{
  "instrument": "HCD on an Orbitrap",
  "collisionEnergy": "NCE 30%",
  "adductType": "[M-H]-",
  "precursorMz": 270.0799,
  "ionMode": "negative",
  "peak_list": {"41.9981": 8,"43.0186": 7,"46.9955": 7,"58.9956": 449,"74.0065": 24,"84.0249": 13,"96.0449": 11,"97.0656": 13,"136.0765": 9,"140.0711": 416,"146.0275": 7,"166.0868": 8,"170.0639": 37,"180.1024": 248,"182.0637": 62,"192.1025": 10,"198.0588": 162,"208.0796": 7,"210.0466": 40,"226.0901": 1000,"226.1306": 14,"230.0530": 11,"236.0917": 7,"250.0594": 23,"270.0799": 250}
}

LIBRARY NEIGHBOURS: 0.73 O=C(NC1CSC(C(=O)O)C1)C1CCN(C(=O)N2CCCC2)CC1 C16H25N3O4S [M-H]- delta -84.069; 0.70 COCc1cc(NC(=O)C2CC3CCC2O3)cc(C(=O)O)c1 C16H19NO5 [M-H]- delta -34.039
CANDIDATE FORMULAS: C13H10FN5O (+0.9 ppm), C15H14ClN3 (-1.7 ppm), C12H17NO4S (-2.4 ppm), C13H18FNS2 (+2.6 ppm); 8 CHNOPSFCl formulas within 5 ppm
FORMULA: C12H17NO4S
SMILES: O=C(O)C1CC(NC(=O)C2CC3CCC2O3)CS1
